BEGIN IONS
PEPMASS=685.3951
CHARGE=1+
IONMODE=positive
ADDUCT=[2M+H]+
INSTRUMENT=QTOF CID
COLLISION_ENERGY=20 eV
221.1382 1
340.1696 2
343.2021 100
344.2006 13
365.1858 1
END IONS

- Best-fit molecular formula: C20H26N2O3
- Give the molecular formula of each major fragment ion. 343.2021 C20H27N2O3+
